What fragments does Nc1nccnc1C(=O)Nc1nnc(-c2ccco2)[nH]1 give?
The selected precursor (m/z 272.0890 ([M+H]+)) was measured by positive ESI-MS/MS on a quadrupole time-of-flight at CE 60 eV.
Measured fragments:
67.0293:81 81.0443:5 82.0521:3 94.0401:100 95.0367:3 109.0406:3 123.0668:13 151.0614:9
